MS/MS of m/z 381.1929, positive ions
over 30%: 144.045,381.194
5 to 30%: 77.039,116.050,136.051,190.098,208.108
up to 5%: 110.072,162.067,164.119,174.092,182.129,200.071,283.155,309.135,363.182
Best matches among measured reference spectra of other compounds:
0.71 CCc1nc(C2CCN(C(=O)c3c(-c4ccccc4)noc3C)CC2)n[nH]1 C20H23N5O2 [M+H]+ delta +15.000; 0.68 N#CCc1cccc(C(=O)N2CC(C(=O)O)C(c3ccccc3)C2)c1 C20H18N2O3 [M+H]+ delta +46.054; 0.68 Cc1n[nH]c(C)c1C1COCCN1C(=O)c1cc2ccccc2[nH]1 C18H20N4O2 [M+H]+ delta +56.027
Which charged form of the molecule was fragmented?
[M+H]+
What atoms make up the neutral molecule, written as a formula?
C21H24N4O3
What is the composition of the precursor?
C21H25N4O3+
Top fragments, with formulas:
208.108 C10H14N3O2+, 190.098 C10H12N3O+, 144.045 C9H6NO+, 136.051 C6H6N3O+, 116.050 C8H6N+
Write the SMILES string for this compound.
CCc1onc(-c2ccccc2)c1C(=O)Nc1cc(C2CCCOC2)nn1C
What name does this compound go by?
5-ethyl-N-[1-methyl-3-(oxan-3-yl)-1H-pyrazol-5-yl]-3-phenyl-1,2-oxazole-4-carboxamide
Instrument:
Bruker timsTOF Pro 2
Which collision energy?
20/40/60 eV combined
CCS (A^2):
197.2
